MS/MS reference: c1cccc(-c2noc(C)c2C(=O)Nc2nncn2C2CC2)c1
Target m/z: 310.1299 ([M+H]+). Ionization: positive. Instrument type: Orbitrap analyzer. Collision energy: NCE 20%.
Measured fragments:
{"peak_mz": [125.0822,144.0445,151.0616,160.0759,186.0552,268.1198,292.1203,310.1306],
 "ab": [17,72,3,4,32,5,8,100],
 "ann": ["C5H9N4+","C9H6NO+","C6H7N4O+","C10H10NO+","C11H8NO2+","C14H14N5O+","C16H14N5O+","C16H16N5O2+"]}
